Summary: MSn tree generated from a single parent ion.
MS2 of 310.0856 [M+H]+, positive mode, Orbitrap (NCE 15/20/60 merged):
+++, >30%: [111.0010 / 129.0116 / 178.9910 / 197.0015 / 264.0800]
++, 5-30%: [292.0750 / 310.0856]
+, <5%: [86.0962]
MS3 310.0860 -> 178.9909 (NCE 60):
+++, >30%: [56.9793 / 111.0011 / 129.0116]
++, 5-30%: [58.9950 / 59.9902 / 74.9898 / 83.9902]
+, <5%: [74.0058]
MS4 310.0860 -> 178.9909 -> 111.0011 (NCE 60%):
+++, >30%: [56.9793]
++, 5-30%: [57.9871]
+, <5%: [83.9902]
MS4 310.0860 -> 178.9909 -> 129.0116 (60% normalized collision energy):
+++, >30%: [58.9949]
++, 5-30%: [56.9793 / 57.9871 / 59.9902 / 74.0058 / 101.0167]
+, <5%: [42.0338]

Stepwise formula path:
C13H16N3O4S+ -(C6H13NO2)-> C7H3N2O2S+
1. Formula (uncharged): C13H15N3O4S
2. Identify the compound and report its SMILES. CC(C)CC(NC(=O)c1cnc2sccn2c1=O)C(=O)O
